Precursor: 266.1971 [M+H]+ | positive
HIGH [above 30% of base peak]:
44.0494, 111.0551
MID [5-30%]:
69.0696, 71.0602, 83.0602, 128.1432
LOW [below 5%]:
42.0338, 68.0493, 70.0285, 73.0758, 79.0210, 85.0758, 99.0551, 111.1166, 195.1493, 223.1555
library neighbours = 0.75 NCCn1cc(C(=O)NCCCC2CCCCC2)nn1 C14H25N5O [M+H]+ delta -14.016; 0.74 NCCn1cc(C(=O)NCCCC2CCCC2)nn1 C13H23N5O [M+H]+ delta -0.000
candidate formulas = C13H23N5O (-1.6 ppm), C12H27NO5 (+3.4 ppm)
formula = C13H23N5O
fragments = 128.1432 C8H18N+; 69.0696 C5H9+; 44.0494 C2H6N+
smiles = NCCn1cc(C(=O)NCCC2CCCCC2)nn1
instrument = Orbitrap ID-X
collision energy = NCE 30
